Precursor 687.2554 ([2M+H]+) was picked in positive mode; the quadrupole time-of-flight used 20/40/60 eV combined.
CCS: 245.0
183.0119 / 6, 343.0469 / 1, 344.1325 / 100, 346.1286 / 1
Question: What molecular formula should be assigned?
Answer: C19H21NO3S
Question: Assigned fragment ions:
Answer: 344.1325 C19H22NO3S+, 183.0119 C8H7O3S+
Question: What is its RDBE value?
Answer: 10
Question: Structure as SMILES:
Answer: CC1CCCN(C(=O)c2cccc(S(C)(=O)=O)c2)c2ccccc21
